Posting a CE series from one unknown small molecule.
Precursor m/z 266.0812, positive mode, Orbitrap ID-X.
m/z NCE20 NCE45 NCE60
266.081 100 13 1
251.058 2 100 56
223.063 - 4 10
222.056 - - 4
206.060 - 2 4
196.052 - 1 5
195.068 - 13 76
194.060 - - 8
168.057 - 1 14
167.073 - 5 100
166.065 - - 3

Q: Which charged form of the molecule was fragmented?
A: [M+H]+
Q: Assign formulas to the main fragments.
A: 251.058 C15H9NO3+, 195.068 C13H9NO+
Q: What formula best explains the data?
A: C16H11NO3
Q: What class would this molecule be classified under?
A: Aristolactams
Q: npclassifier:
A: Alkaloids; Tyrosine alkaloids; Aporphine alkaloids
Q: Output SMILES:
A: c12cc3ccccc3c3c(O)c(OC)cc(c13)C(=O)N2
Q: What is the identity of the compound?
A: Piperolactam A
Q: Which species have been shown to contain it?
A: Piper longum, Houttuynia cordata, Piper sanctum and 18 more
